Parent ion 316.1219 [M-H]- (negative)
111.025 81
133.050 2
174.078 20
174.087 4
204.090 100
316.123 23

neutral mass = 317.1288
formula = C15H16FN5O2
fragments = 174.078 C8H8N5-
smiles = Cc1cc(NCC(O)COc2cccc(F)c2)n2ncnc2n1
instrument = Bruker timsTOF Pro 2
collision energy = 20 eV
ccs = 182.5
